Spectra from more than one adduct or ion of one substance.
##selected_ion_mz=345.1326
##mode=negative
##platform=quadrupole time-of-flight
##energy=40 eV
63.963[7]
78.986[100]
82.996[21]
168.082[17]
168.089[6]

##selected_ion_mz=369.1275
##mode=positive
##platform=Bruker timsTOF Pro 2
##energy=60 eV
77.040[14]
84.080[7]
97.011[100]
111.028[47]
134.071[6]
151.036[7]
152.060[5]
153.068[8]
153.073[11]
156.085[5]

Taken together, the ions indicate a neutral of 346.1399 from 345.1326 as [M-H]-, 346.1383 from 369.1275 as [M+Na]+.
- Formula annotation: C15H26N2O3S2
- Which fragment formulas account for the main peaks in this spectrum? from the [M+Na]+ precursor, 156.085 C8H14NS+, 153.073 C9H13S+, 153.068 C4H13N2O2S+, 97.011 C5H5S+, 84.080 C5H10N+
- Tentative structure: CC(CCS(C)(=O)=O)NC(=O)NC(c1cccs1)C(C)(C)C
- What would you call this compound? 1-[2,2-dimethyl-1-(thiophen-2-yl)propyl]-3-(4-methanesulfonylbutan-2-yl)urea
